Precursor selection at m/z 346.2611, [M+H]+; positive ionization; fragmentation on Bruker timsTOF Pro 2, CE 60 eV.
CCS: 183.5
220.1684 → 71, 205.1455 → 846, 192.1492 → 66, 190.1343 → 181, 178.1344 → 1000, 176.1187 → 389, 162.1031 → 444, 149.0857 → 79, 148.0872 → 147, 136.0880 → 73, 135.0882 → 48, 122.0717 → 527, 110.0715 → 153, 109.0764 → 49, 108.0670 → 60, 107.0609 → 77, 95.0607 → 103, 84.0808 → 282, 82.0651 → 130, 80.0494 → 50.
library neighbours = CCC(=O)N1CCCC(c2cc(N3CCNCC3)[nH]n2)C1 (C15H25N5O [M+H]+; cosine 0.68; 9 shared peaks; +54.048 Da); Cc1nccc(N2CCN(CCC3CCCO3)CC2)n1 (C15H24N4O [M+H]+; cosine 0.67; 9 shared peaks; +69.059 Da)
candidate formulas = C17H36N3O2P (-2.0 ppm), C19H31N5O (+2.8 ppm), C14H31F4N5 (+6.6 ppm), C18H35NO5 (+6.7 ppm), C16H35N5OS (-7.0 ppm); 8 CHNOPSFCl formulas within 10 ppm
formula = C19H31N5O
diagnostic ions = 84.0808 = tetrahydropyridinium (piperidine type)
name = 1-(3-{[methyl({[6-methyl-2-(piperidin-1-yl)pyrimidin-4-yl]methyl})amino]methyl}pyrrolidin-1-yl)ethan-1-one
smiles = CC(=O)N1CCC(CN(C)Cc2cc(C)nc(N3CCCCC3)n2)C1
